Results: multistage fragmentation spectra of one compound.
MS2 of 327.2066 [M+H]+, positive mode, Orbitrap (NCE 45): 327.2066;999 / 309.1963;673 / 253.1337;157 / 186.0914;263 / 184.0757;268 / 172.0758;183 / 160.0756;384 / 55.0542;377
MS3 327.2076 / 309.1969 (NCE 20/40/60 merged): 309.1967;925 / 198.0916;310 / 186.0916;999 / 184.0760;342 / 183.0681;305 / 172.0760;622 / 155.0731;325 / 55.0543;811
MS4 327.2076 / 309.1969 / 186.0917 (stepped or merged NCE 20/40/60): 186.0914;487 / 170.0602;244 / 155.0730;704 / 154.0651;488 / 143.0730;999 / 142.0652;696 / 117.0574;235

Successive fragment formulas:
C20H27N2O2+, minus H2O gives C20H25N2O+, minus C8H13N gives C12H12NO+
Q: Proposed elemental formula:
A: C20H26N2O2
Q: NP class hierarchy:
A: Alkaloids > Tryptophan alkaloids
Q: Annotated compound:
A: Hydroquinine
Q: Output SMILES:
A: CCC1CN2CCC1CC2C(O)c1ccnc2ccc(OC)cc12
